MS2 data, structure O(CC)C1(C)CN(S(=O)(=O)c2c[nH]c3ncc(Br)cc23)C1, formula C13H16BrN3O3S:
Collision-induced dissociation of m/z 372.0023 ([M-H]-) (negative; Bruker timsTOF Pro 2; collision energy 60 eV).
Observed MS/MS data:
78.9185 25 Br-,
114.0223 3,
192.9415 3 C7H2BrN2-,
193.9481 100,
209.9425 6,
257.9107 4 C7H3BrN2O2S-
